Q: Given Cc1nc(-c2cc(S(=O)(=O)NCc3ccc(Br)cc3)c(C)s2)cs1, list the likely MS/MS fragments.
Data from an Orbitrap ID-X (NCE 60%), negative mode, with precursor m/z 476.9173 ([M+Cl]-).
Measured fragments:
63.962 / 8
64.970 / 100
194.009 / 18
245.922 / 4
